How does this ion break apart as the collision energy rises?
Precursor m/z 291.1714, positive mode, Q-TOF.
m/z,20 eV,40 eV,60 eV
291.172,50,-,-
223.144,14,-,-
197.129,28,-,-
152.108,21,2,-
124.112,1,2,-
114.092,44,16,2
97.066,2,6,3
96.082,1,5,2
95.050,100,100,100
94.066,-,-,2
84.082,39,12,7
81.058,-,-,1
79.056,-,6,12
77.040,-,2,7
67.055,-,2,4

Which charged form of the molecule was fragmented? [M+H]+. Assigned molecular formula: C16H22N2O3. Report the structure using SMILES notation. c1ccoc1C(C)N(C(=O)NC1CC2CCC1O2)C1CC1.
